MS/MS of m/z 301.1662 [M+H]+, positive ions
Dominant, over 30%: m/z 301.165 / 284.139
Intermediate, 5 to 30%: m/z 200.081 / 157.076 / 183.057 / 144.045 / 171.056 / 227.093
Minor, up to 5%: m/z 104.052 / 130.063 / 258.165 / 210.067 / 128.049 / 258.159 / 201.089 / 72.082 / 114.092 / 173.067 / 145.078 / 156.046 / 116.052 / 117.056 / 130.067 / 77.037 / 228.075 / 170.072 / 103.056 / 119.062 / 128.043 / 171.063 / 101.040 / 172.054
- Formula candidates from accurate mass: C16H20N4O2 (+1.0 ppm), C15H24O6 (+5.4 ppm), C9H25FN6S2 (+7.7 ppm), C16H25FO2S (+10.0 ppm); 27 CHNOPSFCl formulas within 10 ppm
- Proposed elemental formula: C16H20N4O2
- Major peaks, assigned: 284.139 C16H18N3O2+, 200.081 C11H10N3O+, 157.076 C10H9N2+
- What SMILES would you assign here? CC(C)CNC(=O)Cn1cc(C(N)=O)c(-c2ccccc2)n1
- MS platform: Bruker timsTOF Pro 2
- Energy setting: stepped 20/40/60 eV
- CCS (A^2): 179.2
